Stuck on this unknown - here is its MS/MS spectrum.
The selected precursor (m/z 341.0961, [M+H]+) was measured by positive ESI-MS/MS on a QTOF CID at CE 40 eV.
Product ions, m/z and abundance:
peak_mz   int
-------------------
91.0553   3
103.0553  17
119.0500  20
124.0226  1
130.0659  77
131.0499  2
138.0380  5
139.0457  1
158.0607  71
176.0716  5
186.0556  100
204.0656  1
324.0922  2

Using [M+H]+, the arithmetic 341.0961 - 1.0073 gives 340.0888 Da for M.
Elemental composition C18H16N2O3S (+1.9 ppm, RDBE 12), picked from 96 formulas within 10 ppm.
Assign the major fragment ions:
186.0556 C11H8NO2+, loss of C7H9NOS
158.0607 C10H8NO+, loss of C8H9NO2S
138.0380 C7H8NS+, loss of C11H9NO3
130.0659 C9H8N+, loss of C9H9NO3S
Substructures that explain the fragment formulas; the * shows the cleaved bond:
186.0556 *C(=O)c1ncoc1-c1ccc(C)cc1
158.0607 *c1ncoc1-c1ccc(C)cc1
Verdict: Cc1ccc(-c2ocnc2C(=O)Nc2ccc(S(C)=O)cc2)cc1 (formula C18H16N2O3S).
